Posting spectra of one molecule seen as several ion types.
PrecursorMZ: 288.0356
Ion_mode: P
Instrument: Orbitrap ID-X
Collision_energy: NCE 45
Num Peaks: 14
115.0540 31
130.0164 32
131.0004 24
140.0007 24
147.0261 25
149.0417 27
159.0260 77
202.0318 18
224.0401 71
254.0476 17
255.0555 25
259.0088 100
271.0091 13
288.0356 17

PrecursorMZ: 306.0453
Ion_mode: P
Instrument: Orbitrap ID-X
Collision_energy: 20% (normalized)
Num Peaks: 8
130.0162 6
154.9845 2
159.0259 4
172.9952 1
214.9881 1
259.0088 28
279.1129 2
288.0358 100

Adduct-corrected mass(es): 305.0389 from 288.0356 as [M+H-H2O]+, 305.0380 from 306.0453 as [M+H]+.
MolecularFormula: C14H12ClN3OS. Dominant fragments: from the [M+H-H2O]+ precursor, 159.0260 C10H7S+; 149.0417 C9H9S+; 147.0261 C9H7S+; 140.0007 C5H3ClN3+; 130.0164 C4H5ClN3+. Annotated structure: OC(CNc1ncc(Cl)cn1)c1csc2ccccc12.
